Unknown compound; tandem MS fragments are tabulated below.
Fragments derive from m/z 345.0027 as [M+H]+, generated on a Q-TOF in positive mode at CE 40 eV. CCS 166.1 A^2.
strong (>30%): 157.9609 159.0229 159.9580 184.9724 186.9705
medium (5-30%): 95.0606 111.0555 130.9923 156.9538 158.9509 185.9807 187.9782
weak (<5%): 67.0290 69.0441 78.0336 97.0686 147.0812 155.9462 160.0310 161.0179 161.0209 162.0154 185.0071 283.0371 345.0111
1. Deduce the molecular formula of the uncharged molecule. C11H13BrN4O2S
2. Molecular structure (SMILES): CCn1cc(S(=O)(=O)N(C)c2cc(Br)ccn2)cn1
